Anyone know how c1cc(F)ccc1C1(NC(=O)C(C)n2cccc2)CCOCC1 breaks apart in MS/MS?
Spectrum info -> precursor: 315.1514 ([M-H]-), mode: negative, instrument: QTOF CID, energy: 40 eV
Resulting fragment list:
strong (>30%): 66.035 [C4H4N-]
medium (5-30%): 122.061 [C7H8NO-] 175.045 [C10H6FNO-]
